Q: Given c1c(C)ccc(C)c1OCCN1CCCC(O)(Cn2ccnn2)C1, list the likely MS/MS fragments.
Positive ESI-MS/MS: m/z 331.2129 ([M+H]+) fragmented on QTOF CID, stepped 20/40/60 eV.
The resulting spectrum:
peak_mz = np.array([82.066,94.066,95.074,96.082,105.071,108.082,110.097,112.077,122.097,123.105,124.113,140.108,149.097,181.134,209.140,232.170,244.171,246.186,262.181,331.214])
int = np.array([4,5,8,4,3,5,10,4,6,6,9,14,4,3,6,3,27,8,16,100])
ion = ["C5H8N+","C6H8N+","C6H9N+","C6H10N+","C8H9+","C7H10N+","C7H12N+","C6H10NO+","C8H12N+","C8H13N+","C8H14N+","C8H14NO+","C10H13O+","","C10H17N4O+","C15H22NO+","C16H22NO+","C16H24NO+","C16H24NO2+","C18H27N4O2+"]
CCS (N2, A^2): 179.5
